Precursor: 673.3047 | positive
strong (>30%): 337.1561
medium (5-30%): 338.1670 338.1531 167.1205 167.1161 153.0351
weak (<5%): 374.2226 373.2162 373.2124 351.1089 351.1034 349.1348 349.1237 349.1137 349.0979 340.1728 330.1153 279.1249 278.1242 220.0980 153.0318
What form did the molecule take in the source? [2M+H]+
Determine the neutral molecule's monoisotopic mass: 336.1485
Anyone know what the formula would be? C17H21FN2O4
Equivalents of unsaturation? 8
In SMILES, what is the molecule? CNC(=O)C12CCOCC1CN(C(=O)c1ccc(CO)c(F)c1)C2
Name: (3aR,7aR)-2-[3-fluoro-4-(hydroxymethyl)benzoyl]-N-methyl-octahydropyrano[3,4-c]pyrrole-7a-carboxamide
Which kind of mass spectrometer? Bruker timsTOF Pro 2
CE: 40 eV
Collision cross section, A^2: 252.1
